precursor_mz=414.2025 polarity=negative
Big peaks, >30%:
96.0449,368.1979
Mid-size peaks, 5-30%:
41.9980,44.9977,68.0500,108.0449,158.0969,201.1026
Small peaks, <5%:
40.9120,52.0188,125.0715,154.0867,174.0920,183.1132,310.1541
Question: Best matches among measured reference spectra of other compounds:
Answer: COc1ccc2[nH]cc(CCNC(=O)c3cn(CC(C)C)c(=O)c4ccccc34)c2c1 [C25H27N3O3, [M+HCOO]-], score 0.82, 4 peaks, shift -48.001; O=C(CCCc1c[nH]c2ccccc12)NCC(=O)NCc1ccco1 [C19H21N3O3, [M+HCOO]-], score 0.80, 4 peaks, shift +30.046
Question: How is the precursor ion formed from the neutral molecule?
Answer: [M+HCOO]-
Question: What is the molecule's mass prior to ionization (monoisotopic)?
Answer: 369.2052
Question: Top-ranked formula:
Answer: C21H27N3O3
Question: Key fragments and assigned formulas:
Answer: 368.1979 C21H26N3O3-, 96.0449 C5H6NO-, 41.9980 CNO-
Question: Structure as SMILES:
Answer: CCc1cccc2c(CC(=O)N3CCC4(CC3)NC(=O)C(CC)O4)c[nH]c12
Question: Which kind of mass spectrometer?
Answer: Orbitrap ID-X
Question: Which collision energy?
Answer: NCE 15/20/60 merged
